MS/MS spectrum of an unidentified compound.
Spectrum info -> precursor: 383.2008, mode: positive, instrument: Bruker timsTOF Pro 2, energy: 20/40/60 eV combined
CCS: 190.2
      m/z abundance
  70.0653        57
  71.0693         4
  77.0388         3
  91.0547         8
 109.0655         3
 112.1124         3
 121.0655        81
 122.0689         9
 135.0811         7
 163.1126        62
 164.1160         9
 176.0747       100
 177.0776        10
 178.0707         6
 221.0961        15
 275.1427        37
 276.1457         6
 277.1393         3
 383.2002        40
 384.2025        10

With [M+H]+ as the ion type, we get M = 383.2008 - 1.0073 = 382.1935.
Accurate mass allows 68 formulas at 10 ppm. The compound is C19H30N2O4S (+2.3 ppm, 6 rings plus double bonds).
Fragment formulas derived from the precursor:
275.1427 C12H23N2O3S+, loss of C7H8O
176.0747 C7H14NO2S+, loss of C12H17NO2
163.1126 C11H15O+, loss of C8H16N2O3S
135.0811 C9H11O+, loss of C10H20N2O3S
121.0655 C8H9O+, loss of C11H22N2O3S
91.0547 C7H7+, loss of C12H24N2O4S
77.0388 C6H5+, loss of C13H26N2O4S; phenyl
70.0653 C4H8N+, loss of C15H23NO4S; pyrrolinium (proline/pyrrolidine immonium)
The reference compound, CCCS(=O)(=O)N1CCCC1C(=O)NCC(C)(C)c1ccc(OC)cc1, has the formula C19H30N2O4S.
